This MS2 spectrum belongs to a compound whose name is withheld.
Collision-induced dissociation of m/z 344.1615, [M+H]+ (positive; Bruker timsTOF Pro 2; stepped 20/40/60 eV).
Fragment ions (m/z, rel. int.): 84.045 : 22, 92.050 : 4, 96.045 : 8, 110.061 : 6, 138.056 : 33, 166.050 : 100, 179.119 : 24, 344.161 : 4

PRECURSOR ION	C18H22N3O4+
FORMULA	C18H21N3O4
RDBE	10
SMILES	c1c(O)cc(C)n(CC(=O)N(C)C2CCOC2c2cccnc2)c1=O
